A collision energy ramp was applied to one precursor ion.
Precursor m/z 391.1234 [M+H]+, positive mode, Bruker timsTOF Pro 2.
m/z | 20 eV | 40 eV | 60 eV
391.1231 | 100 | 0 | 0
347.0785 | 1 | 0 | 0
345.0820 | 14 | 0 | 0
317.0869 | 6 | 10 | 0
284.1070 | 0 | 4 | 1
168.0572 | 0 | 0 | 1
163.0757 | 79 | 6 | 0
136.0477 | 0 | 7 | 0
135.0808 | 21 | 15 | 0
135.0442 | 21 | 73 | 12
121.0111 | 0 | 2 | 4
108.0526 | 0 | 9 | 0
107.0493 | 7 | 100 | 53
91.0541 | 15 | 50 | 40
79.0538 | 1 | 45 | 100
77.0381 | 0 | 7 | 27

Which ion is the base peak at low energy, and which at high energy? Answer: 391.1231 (C21H19N4O2S+) and 79.0538 (C6H7+), respectively.
formula	C21H18N4O2S
smiles	CCOC(=O)C(Sc1ncnc2c1cnn2-c1ccccc1)c1ccccc1
